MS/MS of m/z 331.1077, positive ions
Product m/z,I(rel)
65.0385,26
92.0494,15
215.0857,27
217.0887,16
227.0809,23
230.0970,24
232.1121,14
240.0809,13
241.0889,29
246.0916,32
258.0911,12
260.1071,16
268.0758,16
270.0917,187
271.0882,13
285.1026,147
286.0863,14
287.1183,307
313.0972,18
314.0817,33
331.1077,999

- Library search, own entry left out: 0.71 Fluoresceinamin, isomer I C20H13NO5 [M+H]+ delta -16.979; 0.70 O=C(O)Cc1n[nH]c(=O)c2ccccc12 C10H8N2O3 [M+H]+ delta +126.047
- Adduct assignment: [M+H]+
- Which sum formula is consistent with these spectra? C20H14N2O3
- Number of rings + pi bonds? 15
- Name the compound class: Benzopyrans / 1-benzopyrans
- Canonical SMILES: N=c1ccc2c(-c3ccccc3C(=O)O)c3ccc(N)cc3oc-2c1
- Name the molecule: Rhodamine 110
- Instrument: Orbitrap ID-X
- Energy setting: merged NCE 20/60/75
